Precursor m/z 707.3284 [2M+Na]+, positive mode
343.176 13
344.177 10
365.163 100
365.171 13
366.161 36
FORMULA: C18H22N4O3
RDBE: 10
INSTRUMENT: Bruker timsTOF Pro 2
COLLISION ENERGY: 20 eV
CCS: 241.6
